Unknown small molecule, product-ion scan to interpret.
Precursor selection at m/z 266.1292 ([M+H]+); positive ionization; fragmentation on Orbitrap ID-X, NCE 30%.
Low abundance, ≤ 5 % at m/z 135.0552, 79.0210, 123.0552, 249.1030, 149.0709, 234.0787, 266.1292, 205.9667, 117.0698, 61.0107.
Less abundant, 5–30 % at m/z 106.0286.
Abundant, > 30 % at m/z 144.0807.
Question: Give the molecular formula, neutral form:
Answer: C16H15N3O
Question: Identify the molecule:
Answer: Nicotredole
Question: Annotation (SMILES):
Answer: O=C(NCCc1c[nH]c2ccccc12)c1cccnc1
